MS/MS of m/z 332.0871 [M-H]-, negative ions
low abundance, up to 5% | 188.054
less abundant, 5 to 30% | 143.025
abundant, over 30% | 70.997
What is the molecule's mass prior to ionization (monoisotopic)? 333.0936. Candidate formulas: C9H24N3O4PS2 (-0.6 ppm), C19H15N3OS (+2.4 ppm), C11H19F3NO5P (-2.8 ppm), C11H11N9O4 (+2.9 ppm), C12H16FN3O7 (-8.6 ppm); 73 CHNOPSFCl formulas within 10 ppm. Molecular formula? C19H15N3OS. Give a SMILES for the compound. Cc1nc(Cc2ccccc2)sc1C(=O)Nc1cccc(C#N)c1. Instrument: Bruker timsTOF Pro 2. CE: 40 eV. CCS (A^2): 187.3.
